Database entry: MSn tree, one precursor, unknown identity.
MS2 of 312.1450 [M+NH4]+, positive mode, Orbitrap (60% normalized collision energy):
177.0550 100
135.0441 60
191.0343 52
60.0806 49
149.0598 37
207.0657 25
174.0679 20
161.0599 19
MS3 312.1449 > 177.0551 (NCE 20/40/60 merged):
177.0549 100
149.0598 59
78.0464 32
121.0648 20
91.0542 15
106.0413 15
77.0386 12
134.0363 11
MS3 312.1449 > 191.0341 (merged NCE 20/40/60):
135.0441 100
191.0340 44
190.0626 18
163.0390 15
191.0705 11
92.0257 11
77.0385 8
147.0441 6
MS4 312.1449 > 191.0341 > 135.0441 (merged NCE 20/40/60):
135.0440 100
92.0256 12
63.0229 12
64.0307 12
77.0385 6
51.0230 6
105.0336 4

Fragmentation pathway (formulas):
C15H22NO6+ -(C5H13NO3)-> C10H9O3+
C15H22NO6+ -(C5H15NO2)-> C10H7O4+ -(C2O2)-> C8H7O2+
- What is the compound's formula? C15H18O6
- Which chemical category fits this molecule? Phenylpropanoids and polyketides > Isocoumarins and derivatives
- Resolved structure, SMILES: C(O)(Cc1cc2cc(OC)cc(O)c2c(=O)o1)CC(C)O
- Compound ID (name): 3-(2,4-dihydroxypentyl)-8-hydroxy-6-methoxyisochromen-1-one
